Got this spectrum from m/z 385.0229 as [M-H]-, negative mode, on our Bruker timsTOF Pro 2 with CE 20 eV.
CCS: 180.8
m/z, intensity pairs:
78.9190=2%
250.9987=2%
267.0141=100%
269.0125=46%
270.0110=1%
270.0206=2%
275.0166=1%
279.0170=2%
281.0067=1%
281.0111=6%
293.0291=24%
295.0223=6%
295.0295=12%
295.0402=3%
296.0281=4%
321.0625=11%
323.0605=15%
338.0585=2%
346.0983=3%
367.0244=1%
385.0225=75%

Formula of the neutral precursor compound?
C15H19BrN2O3S
Can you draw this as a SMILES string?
C1CS(=O)(=O)CCN1CC(=O)NC1(c2ccc(Br)cc2)CC1
Give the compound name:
N-[1-(4-bromophenyl)cyclopropyl]-2-(1,1-dioxo-1lambda6-thiomorpholin-4-yl)acetamide
